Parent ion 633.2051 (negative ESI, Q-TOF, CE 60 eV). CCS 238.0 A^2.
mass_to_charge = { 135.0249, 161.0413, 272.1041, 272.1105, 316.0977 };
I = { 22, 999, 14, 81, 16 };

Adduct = [2M-H]-
Neutral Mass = 317.1063
Precursor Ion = C34H31F2N2O8-
Fragments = 161.0413 C10H6FO-
Formula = C17H16FNO4
Rdbe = 10
Groups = carboxylic acid; amide; benzene ring; piperidine; furan; aryl fluoride
Smiles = c1coc(C(=O)N2CCCC(C(=O)O)C2)c1-c1ccc(F)cc1
